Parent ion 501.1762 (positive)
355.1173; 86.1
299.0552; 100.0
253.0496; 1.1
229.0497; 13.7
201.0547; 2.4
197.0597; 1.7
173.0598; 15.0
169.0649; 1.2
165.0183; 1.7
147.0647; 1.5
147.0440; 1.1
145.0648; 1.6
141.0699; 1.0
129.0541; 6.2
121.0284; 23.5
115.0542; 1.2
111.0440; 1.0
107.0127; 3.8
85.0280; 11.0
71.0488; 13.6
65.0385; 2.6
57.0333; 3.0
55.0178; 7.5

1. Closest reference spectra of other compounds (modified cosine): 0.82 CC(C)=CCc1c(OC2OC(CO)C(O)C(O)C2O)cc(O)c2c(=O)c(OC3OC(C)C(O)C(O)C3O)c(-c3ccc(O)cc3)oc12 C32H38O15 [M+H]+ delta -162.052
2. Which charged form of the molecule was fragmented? [M+H]+
3. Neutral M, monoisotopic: 500.1682
4. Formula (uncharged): C26H28O10
5. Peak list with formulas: 355.1173 C20H19O6+; 299.0552 C16H11O6+; 229.0497 C13H9O4+; 85.0280 C4H5O2+; 71.0488 C4H7O+
6. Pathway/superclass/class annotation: Shikimates and Phenylpropanoids; Flavonoids; Flavonols
7. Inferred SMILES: CC(C)=CCc1c(O)cc(O)c2c(=O)c(OC3OC(C)C(O)C(O)C3O)c(-c3ccc(O)cc3)oc12
8. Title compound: Baohuoside II
9. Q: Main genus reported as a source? Epimedium
10. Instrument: Orbitrap ID-X, MSn scans merged into one pseudo-MS2
11. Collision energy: stepped or merged NCE 15/20/40/60
